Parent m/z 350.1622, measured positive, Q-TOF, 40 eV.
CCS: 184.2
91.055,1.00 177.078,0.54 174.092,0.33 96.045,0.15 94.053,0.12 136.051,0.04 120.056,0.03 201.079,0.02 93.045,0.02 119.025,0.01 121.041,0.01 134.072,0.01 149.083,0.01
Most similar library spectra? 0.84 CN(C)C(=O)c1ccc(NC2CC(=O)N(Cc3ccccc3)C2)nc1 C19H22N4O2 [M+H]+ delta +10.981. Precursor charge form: [M+H]+. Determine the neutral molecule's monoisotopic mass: 349.1539. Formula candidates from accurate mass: C12H25F2NO8 (+0.3 ppm), C19H19N5O2 (+3.0 ppm), C10H26Cl2FN7O (-3.1 ppm), C18H23NO6 (+6.8 ppm), C13H24ClN5O4 (+9.3 ppm); 53 CHNOPSFCl formulas within 10 ppm. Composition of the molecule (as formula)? C19H19N5O2. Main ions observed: 177.078 C8H9N4O+; 174.092 C11H12NO+; 96.045 C5H6NO+; 94.053 C5H6N2+; 91.055 C7H7+. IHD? 13. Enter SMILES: C1(Nc2ncccc2-c2nc(C)no2)CC(=O)N(Cc2ccccc2)C1.
